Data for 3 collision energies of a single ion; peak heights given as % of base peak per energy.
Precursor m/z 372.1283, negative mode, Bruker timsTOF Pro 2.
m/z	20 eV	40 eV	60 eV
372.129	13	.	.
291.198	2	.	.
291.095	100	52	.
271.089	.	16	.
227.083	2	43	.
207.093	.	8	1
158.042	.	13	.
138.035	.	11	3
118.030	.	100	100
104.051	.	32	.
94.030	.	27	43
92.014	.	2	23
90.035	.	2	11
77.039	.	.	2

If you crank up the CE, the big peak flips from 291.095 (C15H13F2N2O2-) to 118.030 (C7H4NO-).
1. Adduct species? [M-H]-
2. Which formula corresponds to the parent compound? C18H17F2N5O2
3. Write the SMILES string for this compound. O=C(c1cccc(OCC(F)F)n1)N(Cc1ccccc1)Cc1c[nH]nn1
